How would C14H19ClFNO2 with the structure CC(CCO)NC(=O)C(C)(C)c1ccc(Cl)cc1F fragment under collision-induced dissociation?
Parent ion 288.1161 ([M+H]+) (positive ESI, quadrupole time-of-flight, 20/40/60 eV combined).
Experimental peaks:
288.117:14.3 [C14H20ClFNO2+] / 271.090:5.2 [C14H17ClFO2+] / 270.107:9.1 [C14H18ClFNO+] / 217.043:2.3 / 171.038:80.7 [C9H9ClF+] / 143.006:100.0 / 108.037:2.1 / 107.030:3.6
CCS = 163.2
